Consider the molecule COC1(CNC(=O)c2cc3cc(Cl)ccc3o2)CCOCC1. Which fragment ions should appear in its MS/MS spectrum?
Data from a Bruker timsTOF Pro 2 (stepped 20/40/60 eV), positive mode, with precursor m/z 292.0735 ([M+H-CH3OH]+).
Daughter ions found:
- ion at 178.990, 100 <C9H4ClO2+>
- ion at 97.065, 99 <C6H9O+>
- ion at 123.000, 73 <C7H4Cl+>
- ion at 262.064, 35 <C14H13ClNO2+>
- ion at 292.074, 33 <C15H15ClNO3+>
- ion at 196.017, 12 <C9H7ClNO2+>
- ion at 274.063, 9 <C15H13ClNO2+>
- ion at 79.054, 8 <C6H7+>
- ion at 110.060, 6 <C6H8NO+>
- ion at 77.039, 6 <C6H5+>
- ion at 69.070, 5 <C5H9+>
CCS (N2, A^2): 167.6
